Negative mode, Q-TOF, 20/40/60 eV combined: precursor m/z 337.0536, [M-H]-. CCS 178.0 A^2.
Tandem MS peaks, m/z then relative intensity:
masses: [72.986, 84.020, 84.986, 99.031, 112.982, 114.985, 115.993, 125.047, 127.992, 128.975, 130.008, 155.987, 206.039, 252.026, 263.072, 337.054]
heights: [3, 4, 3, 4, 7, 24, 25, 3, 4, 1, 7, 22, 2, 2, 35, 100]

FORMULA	C14H15ClN4O2S
SMILES	O=C(CSc1n[nH]c(=O)[nH]1)NC1CC(c2cccc(Cl)c2)C1
NAME	N-[3-(3-chlorophenyl)cyclobutyl]-2-[(5-oxo-4,5-dihydro-1H-1,2,4-triazol-3-yl)sulfanyl]acetamide
